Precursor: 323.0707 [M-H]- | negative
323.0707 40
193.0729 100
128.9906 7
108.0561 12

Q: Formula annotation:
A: C14H14ClFN4O2
Q: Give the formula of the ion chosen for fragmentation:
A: C14H13ClFN4O2-
Q: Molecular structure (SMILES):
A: O=C(NCC1CCC(c2ncn[nH]2)O1)c1c(F)cccc1Cl
Q: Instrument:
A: Bruker timsTOF Pro 2
Q: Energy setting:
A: 20/40/60 eV combined
Q: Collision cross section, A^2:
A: 238.8
